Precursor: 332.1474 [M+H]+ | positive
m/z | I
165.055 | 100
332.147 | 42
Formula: C16H20F3NO3
Fragments: 165.055 C9H9O3+
Groups: amide, methoxy, benzene ring, trifluoromethyl
Smiles: C1CCCC(NC(=O)c2cc(OC)ccc2OC)C1C(F)(F)F
Instrument: Bruker timsTOF Pro 2
Collision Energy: 20 eV
Ccs: 170.6
